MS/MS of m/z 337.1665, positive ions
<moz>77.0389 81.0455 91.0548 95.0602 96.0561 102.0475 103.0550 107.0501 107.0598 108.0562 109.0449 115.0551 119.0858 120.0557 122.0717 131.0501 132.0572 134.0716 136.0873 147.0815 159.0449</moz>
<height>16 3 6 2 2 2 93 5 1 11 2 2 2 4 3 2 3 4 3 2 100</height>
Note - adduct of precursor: [M+H]+. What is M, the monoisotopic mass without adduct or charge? 336.1586. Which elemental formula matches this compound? C19H20N4O2. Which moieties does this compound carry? amide; benzene ring; furan. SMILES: Cc1cccc2cc(C(=O)N3CCCN(c4cccnn4)CC3)oc12. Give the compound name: 1-(7-methyl-1-benzofuran-2-carbonyl)-4-(pyridazin-3-yl)-1,4-diazepane. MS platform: Bruker timsTOF Pro 2. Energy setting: 60 eV. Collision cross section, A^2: 176.8.
